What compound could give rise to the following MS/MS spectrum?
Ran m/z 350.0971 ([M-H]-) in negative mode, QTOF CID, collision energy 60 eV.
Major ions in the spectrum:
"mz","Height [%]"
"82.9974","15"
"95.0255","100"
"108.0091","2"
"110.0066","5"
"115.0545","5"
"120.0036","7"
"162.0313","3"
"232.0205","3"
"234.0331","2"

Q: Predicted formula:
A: C19H17N3O2S
Q: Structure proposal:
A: O=C(c1ccc(=O)[nH]n1)N(Cc1cccs1)C1Cc2ccccc2C1
